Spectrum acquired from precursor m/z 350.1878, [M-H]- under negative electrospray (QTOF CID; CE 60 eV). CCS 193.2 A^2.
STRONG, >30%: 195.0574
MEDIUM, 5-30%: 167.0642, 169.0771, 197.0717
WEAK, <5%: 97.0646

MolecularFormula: C21H25N3O2. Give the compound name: N-(2-phenylpyridin-4-yl)-9-oxa-2-azaspiro[5.5]undecane-2-carboxamide. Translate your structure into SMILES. c1c(NC(=O)N2CCCC3(CCOCC3)C2)ccnc1-c1ccccc1.
